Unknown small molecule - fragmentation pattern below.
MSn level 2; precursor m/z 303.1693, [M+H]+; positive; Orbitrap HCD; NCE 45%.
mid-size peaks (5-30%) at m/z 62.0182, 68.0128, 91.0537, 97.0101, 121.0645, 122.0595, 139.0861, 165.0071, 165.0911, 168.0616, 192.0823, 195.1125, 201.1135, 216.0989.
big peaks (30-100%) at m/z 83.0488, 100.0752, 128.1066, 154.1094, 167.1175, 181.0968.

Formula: C17H22N2O3
Smiles: Cc1ccccc1OCC(=O)NN=C1CC(=O)CC(C)(C)C1
